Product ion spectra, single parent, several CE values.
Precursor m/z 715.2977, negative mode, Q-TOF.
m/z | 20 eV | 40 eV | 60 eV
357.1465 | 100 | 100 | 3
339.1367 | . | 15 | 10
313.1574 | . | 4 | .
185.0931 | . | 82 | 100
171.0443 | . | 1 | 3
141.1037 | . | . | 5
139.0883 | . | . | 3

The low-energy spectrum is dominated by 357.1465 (C19H21N2O5-), the high-energy spectrum by 185.0931 (C8H13N2O3-).
adduct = [2M-H]-
fragments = 357.1465 C19H21N2O5-, 339.1367 C19H19N2O4-, 185.0931 C8H13N2O3-
formula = C19H22N2O5
smiles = c1cc2c(CC(=O)N3CC(C(=O)NC)CCC3C(=O)O)coc2cc1C
